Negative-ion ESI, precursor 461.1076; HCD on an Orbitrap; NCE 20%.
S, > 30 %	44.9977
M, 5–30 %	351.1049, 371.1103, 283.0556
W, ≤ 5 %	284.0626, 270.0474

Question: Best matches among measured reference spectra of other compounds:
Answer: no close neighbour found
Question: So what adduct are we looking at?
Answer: [M+HCOO]-
Question: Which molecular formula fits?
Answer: C20H15F3N4O3
Question: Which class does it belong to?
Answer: Organoheterocyclic compounds > Diazanaphthalenes > Naphthyridines
Question: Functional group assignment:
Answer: carboxylic acid; primary amine; benzene ring; pyridine; piperidine; pyrrolidine; aryl fluoride
Question: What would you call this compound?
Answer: Trovafloxacin
Question: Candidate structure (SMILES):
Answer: NC1C2CN(c3nc4c(cc3F)c(=O)c(C(=O)O)cn4-c3ccc(F)cc3F)CC12
